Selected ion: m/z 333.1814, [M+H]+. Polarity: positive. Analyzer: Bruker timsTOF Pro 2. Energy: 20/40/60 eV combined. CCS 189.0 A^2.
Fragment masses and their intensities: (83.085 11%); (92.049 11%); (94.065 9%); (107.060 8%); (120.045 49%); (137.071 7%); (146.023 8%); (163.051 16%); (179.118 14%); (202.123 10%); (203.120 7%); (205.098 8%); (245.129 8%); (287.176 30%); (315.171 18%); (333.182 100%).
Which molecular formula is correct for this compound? C18H24N2O4
Which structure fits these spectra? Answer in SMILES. O=C(O)C1(CC(=O)Nc2ccc(C(=O)NC(C)C)cc2)CCCC1
